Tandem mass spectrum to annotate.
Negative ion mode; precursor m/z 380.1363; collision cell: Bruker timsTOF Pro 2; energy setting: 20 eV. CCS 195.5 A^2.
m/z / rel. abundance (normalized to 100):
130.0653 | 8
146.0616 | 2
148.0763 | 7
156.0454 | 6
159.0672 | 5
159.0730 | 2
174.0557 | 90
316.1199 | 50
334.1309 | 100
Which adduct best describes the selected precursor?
[M+HCOO]-
Exact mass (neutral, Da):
335.1382
Can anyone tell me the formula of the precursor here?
C19H18N5O4-
Fragmentation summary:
334.1309 C18H16N5O2-; 316.1199 C18H14N5O-; 174.0557 C10H8NO2-
Neutral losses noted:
CH2O2 (formic acid from the adduct) to 334.1309
Neutral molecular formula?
C18H17N5O2
Q: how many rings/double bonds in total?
13
Proposed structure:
O=C(Nc1cnn(-c2ccccn2)c1)NC1c2ccccc2CC1O
Compound:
3-(2-hydroxy-2,3-dihydro-1H-inden-1-yl)-1-[1-(pyridin-2-yl)-1H-pyrazol-4-yl]urea
